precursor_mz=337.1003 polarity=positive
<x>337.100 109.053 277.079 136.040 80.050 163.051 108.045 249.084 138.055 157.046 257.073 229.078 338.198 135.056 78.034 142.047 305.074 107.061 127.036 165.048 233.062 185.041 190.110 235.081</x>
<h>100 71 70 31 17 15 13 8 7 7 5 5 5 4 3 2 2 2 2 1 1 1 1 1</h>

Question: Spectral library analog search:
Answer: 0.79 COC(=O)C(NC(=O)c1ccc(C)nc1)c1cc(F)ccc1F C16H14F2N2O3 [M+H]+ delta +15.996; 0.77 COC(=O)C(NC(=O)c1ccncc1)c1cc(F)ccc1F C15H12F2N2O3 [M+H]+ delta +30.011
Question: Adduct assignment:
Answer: [M+H]+
Question: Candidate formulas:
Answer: C16H14F2N2O4 (+2.6 ppm), C27H12 (-2.6 ppm), C10H16F4N2O6 (-4.2 ppm); 95 CHNOPSFCl formulas within 10 ppm
Question: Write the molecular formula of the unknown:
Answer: C16H14F2N2O4
Question: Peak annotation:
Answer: 277.079 C14H11F2N2O2+; 249.084 C13H11F2N2O+; 163.051 C8H7N2O2+; 157.046 C8H7F2O+; 138.055 C7H8NO2+; 109.053 C6H7NO+; 108.045 C6H6NO+; 80.050 C5H6N+
Question: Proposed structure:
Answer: COC(=O)C(NC(=O)c1ccn(C)c(=O)c1)c1cc(F)ccc1F
Question: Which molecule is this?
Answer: methyl 2-(2,5-difluorophenyl)-2-[(1-methyl-2-oxo-1,2-dihydropyridin-4-yl)formamido]acetate
Question: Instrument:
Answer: Bruker timsTOF Pro 2
Question: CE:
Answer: stepped 20/40/60 eV
Question: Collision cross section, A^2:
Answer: 181.8
